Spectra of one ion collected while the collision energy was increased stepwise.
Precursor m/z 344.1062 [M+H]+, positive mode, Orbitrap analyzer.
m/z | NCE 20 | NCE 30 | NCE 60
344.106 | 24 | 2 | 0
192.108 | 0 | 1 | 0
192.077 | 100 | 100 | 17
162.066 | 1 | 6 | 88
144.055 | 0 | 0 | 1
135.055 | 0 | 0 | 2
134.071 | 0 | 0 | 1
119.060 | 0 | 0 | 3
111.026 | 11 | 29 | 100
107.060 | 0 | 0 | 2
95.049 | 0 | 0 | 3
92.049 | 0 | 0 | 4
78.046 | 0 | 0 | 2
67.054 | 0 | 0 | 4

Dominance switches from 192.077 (C9H10N3O2+) to 111.026 (C6H7S+) across the collision energy range.
FRAGMENTS	192.077 C9H10N3O2+, 162.066 C8H8N3O+, 111.026 C6H7S+
FORMULA	C17H17N3O3S
SMILES	Cc1ccc(CCc2nc(-c3cc4c([nH]c3=O)CCOC4)no2)s1
